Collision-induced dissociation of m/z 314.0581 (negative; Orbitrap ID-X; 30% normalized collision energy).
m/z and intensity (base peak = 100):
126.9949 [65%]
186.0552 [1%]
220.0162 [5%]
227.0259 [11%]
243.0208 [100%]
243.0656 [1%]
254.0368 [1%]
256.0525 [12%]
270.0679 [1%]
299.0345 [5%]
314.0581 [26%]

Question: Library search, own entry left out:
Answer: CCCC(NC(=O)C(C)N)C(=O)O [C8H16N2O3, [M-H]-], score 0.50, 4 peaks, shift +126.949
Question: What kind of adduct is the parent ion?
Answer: [M-H]-
Question: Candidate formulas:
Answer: C11H15ClN5O2P (+0.6 ppm), C7H12ClF2N7O3 (-1.4 ppm), C10H11ClFN7O2 (+2.2 ppm), C17H14ClNO3 (-2.7 ppm), C9H11FN7O3P (+2.8 ppm); 32 CHNOPSFCl formulas within 5 ppm
Question: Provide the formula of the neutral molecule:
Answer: C17H14ClNO3
Question: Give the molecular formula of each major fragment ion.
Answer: 256.0525 C15H11ClNO-, 243.0208 C14H8ClO2-, 126.9949 C6H4ClO-
Question: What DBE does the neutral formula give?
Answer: 11
Question: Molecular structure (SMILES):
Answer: c1ccc(Oc2ccc(Cl)cc2)c(C2=C(O)CN(C)C2=O)c1
